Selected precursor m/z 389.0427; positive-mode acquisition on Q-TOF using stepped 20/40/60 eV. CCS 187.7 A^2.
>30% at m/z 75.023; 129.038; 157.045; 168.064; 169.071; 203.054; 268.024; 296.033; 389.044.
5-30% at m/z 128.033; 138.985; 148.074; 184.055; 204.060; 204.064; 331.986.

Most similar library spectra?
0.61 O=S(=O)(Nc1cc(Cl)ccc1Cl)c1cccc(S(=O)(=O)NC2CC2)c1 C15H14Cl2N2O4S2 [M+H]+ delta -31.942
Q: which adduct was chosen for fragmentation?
[M+H]+
Proposed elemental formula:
C15H14F2N2O4S2
Formula, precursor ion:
C15H15F2N2O4S2+
Key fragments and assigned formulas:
331.986 C12H8F2NO4S2+, 268.024 C12H8F2NO2S+, 138.985 C6H3O2S+, 75.023 C6H3+
Which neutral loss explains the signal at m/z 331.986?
C3H7N
Q: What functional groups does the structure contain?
aniline nitrogen, sulfonamide, benzene ring, aryl fluoride
What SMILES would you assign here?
O=S(=O)(Nc1c(F)cccc1F)c1ccc(S(=O)(=O)NC2CC2)cc1
